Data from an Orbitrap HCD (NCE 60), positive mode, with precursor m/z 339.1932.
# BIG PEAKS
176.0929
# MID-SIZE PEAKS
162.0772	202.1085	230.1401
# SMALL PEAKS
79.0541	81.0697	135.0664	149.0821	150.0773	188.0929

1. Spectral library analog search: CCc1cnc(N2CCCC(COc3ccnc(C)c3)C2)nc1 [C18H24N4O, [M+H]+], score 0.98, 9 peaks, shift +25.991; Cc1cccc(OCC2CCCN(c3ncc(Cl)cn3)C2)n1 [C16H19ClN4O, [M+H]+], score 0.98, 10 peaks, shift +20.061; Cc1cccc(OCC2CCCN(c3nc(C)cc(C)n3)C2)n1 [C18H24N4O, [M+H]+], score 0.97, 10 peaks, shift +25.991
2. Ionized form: [M+H]+
3. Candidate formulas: C18H22N6O (+1.2 ppm), C17H32ClFOS (+3.8 ppm), C14H30N2O5S (-4.8 ppm); 19 CHNOPSFCl formulas within 5 ppm
4. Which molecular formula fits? C18H22N6O
5. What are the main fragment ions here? 230.1401 C12H16N5+, 202.1085 C10H12N5+, 176.0929 C8H10N5+, 162.0772 C7H8N5+, 150.0773 C6H8N5+
6. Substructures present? pyridine, piperidine, imidazole, pyrimidine
7. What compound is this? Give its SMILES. Cc1cccc(OCC2CCCN(c3ncnc4c3ncn4C)C2)n1
